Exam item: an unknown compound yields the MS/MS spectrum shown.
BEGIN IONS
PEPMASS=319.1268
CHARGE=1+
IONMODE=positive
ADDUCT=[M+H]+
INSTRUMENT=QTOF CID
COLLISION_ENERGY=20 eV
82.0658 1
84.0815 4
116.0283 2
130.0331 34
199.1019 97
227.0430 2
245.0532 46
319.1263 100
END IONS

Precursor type [M+H]+; M(neutral) = 319.1268 - 1.0073 = 318.1195 Da.
formula_candidates=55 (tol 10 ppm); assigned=C12H22N4O2S2; error=+3.5 ppm; rdbe=4
Taking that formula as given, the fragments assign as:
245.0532 C8H13N4OS2+, loss of C4H10O
199.1019 C8H15N4S+, loss of C4H8O2S
130.0331 C5H8NOS+, loss of C7H15N3OS
84.0815 C5H10N+, loss of C7H13N3O2S2; tetrahydropyridinium (piperidine type)
Fragment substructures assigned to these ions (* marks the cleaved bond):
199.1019 *N1CCC(Nc2nc(C)ns2)CC1
84.0815 *C1CCN(*)CC1
Spectrum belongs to N-(3-methyl-1,2,4-thiadiazol-5-yl)-1-(2-methylpropane-2-sulfonyl)piperidin-4-amine (C12H22N4O2S2); structure given as Cc1nsc(NC2CCN(S(=O)(=O)C(C)(C)C)CC2)n1.
